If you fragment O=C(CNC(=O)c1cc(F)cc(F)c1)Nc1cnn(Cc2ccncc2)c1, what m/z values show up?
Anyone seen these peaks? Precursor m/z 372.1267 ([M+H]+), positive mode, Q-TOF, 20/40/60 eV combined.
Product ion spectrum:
141.015 100 (C7H3F2O+)
175.098 60 (C9H11N4+)
372.127 49 (C18H16F2N5O2+)
113.020 27 (C6H3F2+)
170.042 12 (C8H6F2NO+)
93.057 10
80.050 10 (C5H6N+)
158.072 8 (C9H8N3+)
92.050 7 (C6H6N+)
96.056 7 (C4H6N3+)
198.036 6 (C9H6F2NO2+)
185.082 4 (C10H9N4+)
131.061 4
83.048 3
CCS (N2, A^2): 199.3
